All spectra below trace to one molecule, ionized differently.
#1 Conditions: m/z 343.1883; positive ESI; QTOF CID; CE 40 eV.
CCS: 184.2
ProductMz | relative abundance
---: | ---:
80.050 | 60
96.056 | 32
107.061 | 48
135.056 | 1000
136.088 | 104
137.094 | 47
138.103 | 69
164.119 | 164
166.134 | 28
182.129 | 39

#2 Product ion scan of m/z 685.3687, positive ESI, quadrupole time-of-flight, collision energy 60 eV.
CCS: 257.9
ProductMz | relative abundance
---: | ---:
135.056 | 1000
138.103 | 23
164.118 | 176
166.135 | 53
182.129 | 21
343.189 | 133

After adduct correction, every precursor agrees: 342.1810 from 343.1883 as [M+H]+; 342.1807 from 685.3687 as [2M+H]+.
- Candidate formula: C17H22N6O2
- Fragmentation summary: from the [2M+H]+ precursor, 343.189 C17H23N6O2+, 166.135 C9H16N3+, 164.118 C9H14N3+, 135.056 C7H7N2O+
- Structure, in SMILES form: CCn1nccc1N1CCCC(NC(=O)c2ccc(NC)nc2)C1=O
